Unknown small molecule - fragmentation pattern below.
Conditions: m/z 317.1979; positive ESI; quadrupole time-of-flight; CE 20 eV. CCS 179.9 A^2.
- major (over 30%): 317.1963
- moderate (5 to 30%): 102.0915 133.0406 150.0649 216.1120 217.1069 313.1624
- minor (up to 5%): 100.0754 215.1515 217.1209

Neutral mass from [M+H]+: 317.1979 - 1.0073 = 316.1906 Da.
Formula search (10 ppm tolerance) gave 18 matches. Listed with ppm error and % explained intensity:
C17H24N4O2 +2.2 ppm, 93%
C15H29N2O3P -3.0 ppm, 78%
C10H21FN10O +7.1 ppm, 81%
C15H23F3N4 +9.9 ppm, 76%
Result: C17H24N4O2 explains the most MS/MS signal at +2.2 ppm, RDBE 8.
Annotated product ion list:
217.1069 C11H13N4O+, loss of C6H12O
216.1120 C12H14N3O+, loss of C5H11NO
150.0649 C7H8N3O+, loss of C10H17NO
133.0406 C7H5N2O+, loss of C10H20N2O
102.0915 C5H12NO+, loss of C12H13N3O
Taken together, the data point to COC1CCN(C2CCCC2NC(=O)c2ccc(C#N)n2C)C1 (C17H24N4O2).
